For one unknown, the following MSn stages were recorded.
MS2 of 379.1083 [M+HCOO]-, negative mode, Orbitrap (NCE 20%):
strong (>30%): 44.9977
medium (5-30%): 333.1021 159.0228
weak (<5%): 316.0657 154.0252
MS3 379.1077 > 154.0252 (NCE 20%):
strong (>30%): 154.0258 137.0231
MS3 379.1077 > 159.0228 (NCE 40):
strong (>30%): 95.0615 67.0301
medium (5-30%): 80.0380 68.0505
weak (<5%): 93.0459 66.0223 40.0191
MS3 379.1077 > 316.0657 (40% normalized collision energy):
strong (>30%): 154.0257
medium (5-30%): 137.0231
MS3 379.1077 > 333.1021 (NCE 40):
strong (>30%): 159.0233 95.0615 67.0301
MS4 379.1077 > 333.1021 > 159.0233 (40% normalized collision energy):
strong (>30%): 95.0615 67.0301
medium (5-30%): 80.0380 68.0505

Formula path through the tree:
C16H19N4O5S- -(C11H12N2O3)-> C5H7N2O2S-
C16H19N4O5S- -(CH2O2)-> C15H17N4O3S- -(C10H10N2O)-> C5H7N2O2S-
Formula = C15H18N4O3S
Smiles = CCn1cc(S(=O)(=O)N2CCCc3c(C(N)=O)cccc32)cn1
